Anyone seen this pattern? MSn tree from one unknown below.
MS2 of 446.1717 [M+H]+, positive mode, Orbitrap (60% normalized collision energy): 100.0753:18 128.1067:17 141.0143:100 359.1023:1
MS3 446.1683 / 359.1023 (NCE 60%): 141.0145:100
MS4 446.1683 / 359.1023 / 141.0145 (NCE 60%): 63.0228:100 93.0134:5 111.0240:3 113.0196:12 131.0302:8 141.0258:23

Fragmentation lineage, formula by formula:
C23H26F2N3O2S+, minus C4H9NO gives C19H17F2N2OS+, minus C12H14N2S gives C7H3F2O+
FORMULA	C23H25F2N3O2S
SMILES	Cc1ccc(C)c2sc(N(CCCN3CCOCC3)C(=O)c3ccc(F)cc3F)nc12
